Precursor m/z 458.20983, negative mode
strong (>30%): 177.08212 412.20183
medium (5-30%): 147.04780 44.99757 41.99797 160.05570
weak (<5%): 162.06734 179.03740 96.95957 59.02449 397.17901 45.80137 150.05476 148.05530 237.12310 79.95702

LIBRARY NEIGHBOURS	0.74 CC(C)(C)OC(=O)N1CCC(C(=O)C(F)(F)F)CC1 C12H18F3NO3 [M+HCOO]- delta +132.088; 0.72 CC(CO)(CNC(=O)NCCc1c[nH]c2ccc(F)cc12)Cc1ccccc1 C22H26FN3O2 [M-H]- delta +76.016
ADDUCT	[M+HCOO]-
NEUTRAL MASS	413.2115
FORMULA	C23H28FN3O3
DIAGNOSTIC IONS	41.99797 = cyanate
SMILES	COc1ccc(C(NC(=O)NCCc2c[nH]c3ccc(F)cc23)C(C)C)cc1OC
INSTRUMENT	Orbitrap ID-X, MSn scans merged into one pseudo-MS2
COLLISION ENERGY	NCE 15/20/40/60 merged
